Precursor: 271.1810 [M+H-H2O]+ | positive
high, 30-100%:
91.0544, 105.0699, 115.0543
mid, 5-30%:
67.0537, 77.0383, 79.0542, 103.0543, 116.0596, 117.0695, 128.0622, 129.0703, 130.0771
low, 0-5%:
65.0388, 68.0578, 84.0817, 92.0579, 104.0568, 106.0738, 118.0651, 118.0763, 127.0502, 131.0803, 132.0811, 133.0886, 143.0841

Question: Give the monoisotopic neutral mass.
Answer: 288.1838
Question: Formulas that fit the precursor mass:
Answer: C10H24N8S (-0.6 ppm), C17H24N2O2 (+1.8 ppm), C15H29O3P (-4.0 ppm), C12H25ClN6 (+4.7 ppm); 10 CHNOPSFCl formulas within 10 ppm
Question: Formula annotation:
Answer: C17H24N2O2
Question: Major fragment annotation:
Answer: 115.0543 C9H7+; 105.0699 C8H9+; 91.0544 C7H7+
Question: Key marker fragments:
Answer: 77.0383 = phenyl
Question: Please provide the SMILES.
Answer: c1ccc(C2(CNC(=O)NCC3(O)CCC3)CC2)c(C)c1
Question: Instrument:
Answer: Bruker timsTOF Pro 2
Question: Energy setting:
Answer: 60 eV
Question: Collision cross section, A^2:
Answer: 161.1
